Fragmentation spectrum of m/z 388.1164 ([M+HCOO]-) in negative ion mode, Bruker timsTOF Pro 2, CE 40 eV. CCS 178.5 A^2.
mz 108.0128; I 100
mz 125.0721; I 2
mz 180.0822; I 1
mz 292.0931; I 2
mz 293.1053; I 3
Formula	C12H20F3N3O3S
Precursor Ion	C13H21F3N3O5S-
Fragments	108.0128 C2H6NO2S-
Smiles	CN(C)S(=O)(=O)C1CN(C(=O)NC2CCC2)CC1C(F)(F)F
